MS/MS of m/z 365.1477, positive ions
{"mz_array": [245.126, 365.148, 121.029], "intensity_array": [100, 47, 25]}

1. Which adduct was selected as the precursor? [M+H]+
2. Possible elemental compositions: C14H22F6N2S (-1.0 ppm), C19H19F3N2O2 (+1.5 ppm), C17H24F3O3P (-3.0 ppm), C10H25FN4O7S (-6.5 ppm); 97 CHNOPSFCl formulas within 10 ppm
3. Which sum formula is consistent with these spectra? C19H19F3N2O2
4. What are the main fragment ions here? 245.126 C12H16F3N2+; 121.029 C7H5O2+
5. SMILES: O=C(c1ccccc1O)N1CCN(Cc2ccc(C(F)(F)F)cc2)CC1
6. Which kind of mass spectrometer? Bruker timsTOF Pro 2
7. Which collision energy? 20 eV
8. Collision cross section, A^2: 187.8
